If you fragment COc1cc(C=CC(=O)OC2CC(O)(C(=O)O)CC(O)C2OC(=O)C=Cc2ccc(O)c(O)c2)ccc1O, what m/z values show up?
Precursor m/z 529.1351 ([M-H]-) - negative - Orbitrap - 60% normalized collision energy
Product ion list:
picco 67.0185 int. 2 | picco 71.0133 int. 3 | picco 93.0340 int. 21 | picco 111.0445 int. 8 | picco 133.0290 int. 3 | picco 134.0366 int. 24 | picco 135.0445 int. 13 | picco 137.0238 int. 9 | picco 149.0599 int. 4 | picco 155.0342 int. 11 | picco 161.0236 int. 17 | picco 173.0447 int. 100 | picco 175.0393 int. 3 | picco 179.0342 int. 5 | picco 191.0553 int. 3 | picco 193.0497 int. 16
